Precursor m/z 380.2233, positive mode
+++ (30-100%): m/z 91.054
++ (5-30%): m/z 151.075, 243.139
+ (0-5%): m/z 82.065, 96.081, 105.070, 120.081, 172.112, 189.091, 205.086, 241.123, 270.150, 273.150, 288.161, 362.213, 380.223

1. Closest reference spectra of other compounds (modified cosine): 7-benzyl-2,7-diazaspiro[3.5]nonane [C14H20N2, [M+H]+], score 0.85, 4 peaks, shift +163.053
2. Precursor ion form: [M+H]+
3. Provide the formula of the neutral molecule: C24H29NO3
4. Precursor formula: C24H30NO3+
5. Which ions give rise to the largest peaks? 288.161 C17H22NO3+; 243.139 C16H19O2+; 172.112 C12H14N+; 151.075 C9H11O2+; 91.054 C7H7+
6. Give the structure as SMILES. COc1cc2c(cc1OC)C(=O)C(CC1CCN(Cc3ccccc3)CC1)C2
7. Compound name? donepezil
8. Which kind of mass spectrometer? Orbitrap ID-X
9. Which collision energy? NCE 45
